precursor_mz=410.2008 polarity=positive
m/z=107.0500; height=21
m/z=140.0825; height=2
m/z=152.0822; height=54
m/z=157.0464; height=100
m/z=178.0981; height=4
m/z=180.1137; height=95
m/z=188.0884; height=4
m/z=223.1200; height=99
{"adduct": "[M+H]+", "formula": "C19H25F2N5O3", "precursor_ion": "C19H26F2N5O3+", "smiles": "CN(Cc1ccc(OC(F)F)cc1)C(=O)NCCCn1nc2n(c1=O)CCCC2", "instrument": "Bruker timsTOF Pro 2", "collision_energy": "40 eV", "ccs": "196.9"}
